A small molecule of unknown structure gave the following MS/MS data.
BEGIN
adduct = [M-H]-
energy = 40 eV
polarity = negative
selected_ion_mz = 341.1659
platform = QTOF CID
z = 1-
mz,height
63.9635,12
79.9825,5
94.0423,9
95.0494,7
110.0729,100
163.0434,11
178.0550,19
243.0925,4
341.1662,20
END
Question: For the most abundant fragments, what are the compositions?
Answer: 243.0925 C9H15N4O2S-, 178.0550 C6H12NO3S-, 163.0434 C6H11O3S-, 110.0729 C5H8N3-, 94.0423 C4H4N3-, 79.9825 H2NO2S-, 63.9635 O2S-
Question: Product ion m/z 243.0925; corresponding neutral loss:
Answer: C6H10O
Question: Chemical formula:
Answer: C15H26N4O3S
Question: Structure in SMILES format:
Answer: CC(C)c1nc2n(n1)CCCC2NS(=O)(=O)CC1CCOCC1
